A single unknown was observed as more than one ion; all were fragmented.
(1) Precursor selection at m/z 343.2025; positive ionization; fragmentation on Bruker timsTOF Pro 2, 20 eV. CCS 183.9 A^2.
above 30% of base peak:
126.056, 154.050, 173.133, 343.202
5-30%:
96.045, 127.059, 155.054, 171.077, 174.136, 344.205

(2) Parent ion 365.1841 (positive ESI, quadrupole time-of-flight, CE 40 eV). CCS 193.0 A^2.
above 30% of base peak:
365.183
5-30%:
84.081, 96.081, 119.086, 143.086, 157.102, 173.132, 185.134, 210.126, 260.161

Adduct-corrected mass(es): 342.1952 from 343.2025 as [M+H]+, 342.1949 from 365.1841 as [M+Na]+.
Question: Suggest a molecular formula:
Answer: C20H26N2O3
Question: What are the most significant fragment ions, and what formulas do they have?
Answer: from the [M+Na]+ precursor, 210.126 C13H17NNa+, 157.102 C12H13+, 143.086 C11H11+, 119.086 C9H11+, 96.081 C6H10N+
Question: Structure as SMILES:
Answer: Cc1cc(COCC(=O)N2CCCCC2c2cccc(C)c2C)no1
Question: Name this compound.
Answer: 1-[2-(2,3-dimethylphenyl)piperidin-1-yl]-2-[(5-methyl-1,2-oxazol-3-yl)methoxy]ethan-1-one
